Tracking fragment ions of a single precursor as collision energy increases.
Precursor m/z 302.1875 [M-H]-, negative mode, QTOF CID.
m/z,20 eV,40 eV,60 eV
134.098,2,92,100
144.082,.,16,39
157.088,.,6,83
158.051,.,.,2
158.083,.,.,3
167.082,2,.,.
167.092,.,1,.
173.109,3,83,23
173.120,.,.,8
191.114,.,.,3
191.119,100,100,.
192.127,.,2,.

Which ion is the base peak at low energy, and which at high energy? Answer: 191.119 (C11H15N2O-) and 134.098 (C9H12N-), respectively.
Question: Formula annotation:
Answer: C17H25N3O2
Question: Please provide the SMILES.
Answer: Cc1cc(C)c(NC(=O)CNC(=O)NC2CCCC2)c(C)c1
Question: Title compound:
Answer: 2-[(cyclopentylcarbamoyl)amino]-N-(2,4,6-trimethylphenyl)acetamide
